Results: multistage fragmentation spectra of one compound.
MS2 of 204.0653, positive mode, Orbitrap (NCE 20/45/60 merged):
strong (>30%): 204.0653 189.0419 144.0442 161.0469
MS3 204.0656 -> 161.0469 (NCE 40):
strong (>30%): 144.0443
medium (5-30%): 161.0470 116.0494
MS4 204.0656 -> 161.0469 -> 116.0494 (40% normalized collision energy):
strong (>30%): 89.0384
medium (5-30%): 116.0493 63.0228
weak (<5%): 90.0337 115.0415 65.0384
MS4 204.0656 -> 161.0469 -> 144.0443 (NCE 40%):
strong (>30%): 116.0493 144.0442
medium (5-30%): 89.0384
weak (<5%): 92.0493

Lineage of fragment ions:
C11H10NO3+ -(C2H3O)-> C9H7NO2+ -(CHO2)-> C8H6N+
C11H10NO3+ -(C2H3O)-> C9H7NO2+ -(HO)-> C9H6NO+
adduct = [M+H]+
formula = C11H9NO3
smiles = COc1ccc(C(=O)O)c2cnccc12
